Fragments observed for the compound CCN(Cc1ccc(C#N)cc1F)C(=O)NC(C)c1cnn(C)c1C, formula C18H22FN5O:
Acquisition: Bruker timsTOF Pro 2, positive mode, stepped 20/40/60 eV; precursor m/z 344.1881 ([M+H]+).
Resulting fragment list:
70.029 (14, C3H4NO+), 82.065 (3), 97.076 (52, C5H9N2+), 123.092 (100, C7H11N2+), 134.041 (31, C8H5FN+), 166.098 (77, C8H12N3O+), 205.078 (7, C11H10FN2O+), 344.188 (59, C18H23FN5O+)
